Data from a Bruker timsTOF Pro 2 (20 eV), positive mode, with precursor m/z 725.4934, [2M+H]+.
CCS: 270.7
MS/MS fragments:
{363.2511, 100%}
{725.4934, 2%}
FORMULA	C18H30N6O2
FRAGMENTS	363.2511 C18H31N6O2+
